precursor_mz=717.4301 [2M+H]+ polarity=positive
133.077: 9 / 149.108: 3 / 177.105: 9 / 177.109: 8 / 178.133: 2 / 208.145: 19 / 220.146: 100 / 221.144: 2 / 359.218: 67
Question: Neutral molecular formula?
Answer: C18H26N6O2
Question: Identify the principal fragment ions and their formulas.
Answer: 359.218 C18H27N6O2+, 220.146 C12H18N3O+, 208.145 C11H18N3O+, 133.077 C8H9N2+
Question: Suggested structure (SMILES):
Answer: CCN1C(=O)CCC(CNC(=O)c2n[nH]c(C)c2C)C1c1cnn(C)c1
Question: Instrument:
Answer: Bruker timsTOF Pro 2
Question: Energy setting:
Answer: 20/40/60 eV combined
Question: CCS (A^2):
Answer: 277.7
